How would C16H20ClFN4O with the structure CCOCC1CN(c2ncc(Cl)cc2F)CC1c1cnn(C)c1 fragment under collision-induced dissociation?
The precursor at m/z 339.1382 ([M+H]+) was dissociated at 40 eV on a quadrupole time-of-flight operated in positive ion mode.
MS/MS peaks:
above 30% of base peak: [159.013]
5-30%: [94.065	95.060	106.066	121.076	135.092	147.092	181.134	211.044	251.049	252.057]
below 5%: [108.081	129.986	132.068	133.077]
Collision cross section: 181.4
